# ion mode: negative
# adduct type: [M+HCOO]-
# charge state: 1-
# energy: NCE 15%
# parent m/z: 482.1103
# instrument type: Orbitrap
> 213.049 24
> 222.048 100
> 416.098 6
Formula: C22H17F2N5OS
Fragments: 416.098 C22H15FN5OS-; 222.048 C10H6F2N3O-; 213.049 C12H9N2S-
Class: Benzene and substituted derivatives / Phenylpropanes
Smiles: CC(c1nc(-c2ccc(C#N)cc2)cs1)C(O)(Cn1cncn1)c1ccc(F)cc1F
Name: Ravuconazole
